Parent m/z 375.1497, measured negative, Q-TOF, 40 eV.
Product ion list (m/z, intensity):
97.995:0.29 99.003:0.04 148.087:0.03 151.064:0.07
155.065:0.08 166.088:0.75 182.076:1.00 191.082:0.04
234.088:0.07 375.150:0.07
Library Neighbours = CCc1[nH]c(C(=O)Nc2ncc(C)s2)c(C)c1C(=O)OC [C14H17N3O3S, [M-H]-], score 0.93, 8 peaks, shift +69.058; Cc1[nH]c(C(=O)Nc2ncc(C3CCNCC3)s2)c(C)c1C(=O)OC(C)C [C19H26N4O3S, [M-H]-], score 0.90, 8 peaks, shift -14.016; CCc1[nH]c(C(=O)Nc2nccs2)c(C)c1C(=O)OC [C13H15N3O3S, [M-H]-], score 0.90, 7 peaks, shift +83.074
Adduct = [M-H]-
Candidate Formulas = C18H24N4O3S (+0.2 ppm), C13H19F3N8O2 (-3.5 ppm), C10H29ClN8OS2 (-6.5 ppm), C10H20F4N8O3 (-6.6 ppm); 97 CHNOPSFCl formulas within 10 ppm
Formula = C18H24N4O3S
Fragments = 182.076 C8H12N3S-; 166.088 C9H12NO2-; 155.065 C7H11N2S-; 99.003 C3H3N2S-; 97.995 C3H2N2S-
Groups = ester, amide, methoxy, secondary amine, piperidine, thiazole
Smiles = CCc1[nH]c(C(=O)Nc2ncc(C3CCNCC3)s2)c(C)c1C(=O)OC
